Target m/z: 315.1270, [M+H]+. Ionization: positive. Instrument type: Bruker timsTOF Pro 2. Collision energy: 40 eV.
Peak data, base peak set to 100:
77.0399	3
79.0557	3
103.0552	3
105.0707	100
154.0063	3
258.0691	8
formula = C18H19ClN2O
smiles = Cc1ccccc1CNc1ccc(C(=O)NC2CC2)c(Cl)c1
